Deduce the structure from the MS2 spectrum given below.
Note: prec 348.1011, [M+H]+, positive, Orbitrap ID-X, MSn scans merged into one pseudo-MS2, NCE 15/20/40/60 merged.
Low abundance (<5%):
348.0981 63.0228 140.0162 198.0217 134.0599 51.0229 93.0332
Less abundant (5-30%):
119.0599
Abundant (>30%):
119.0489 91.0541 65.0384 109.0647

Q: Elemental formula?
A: C16H17N3O4S
Q: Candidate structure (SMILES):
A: CC(=O)Nc1ccc(S(=O)(=O)NNC(=O)c2cccc(C)c2)cc1
